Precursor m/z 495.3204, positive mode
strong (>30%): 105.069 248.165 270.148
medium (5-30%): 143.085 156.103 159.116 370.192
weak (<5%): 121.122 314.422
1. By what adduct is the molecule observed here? [2M+H]+
2. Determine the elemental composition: C15H21NO2
3. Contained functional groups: amide; benzene ring
4. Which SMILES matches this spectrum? CC(=O)NCC1(c2ccccc2C)CCOCC1
5. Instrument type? Bruker timsTOF Pro 2
6. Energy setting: 40 eV
7. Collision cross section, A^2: 224.4
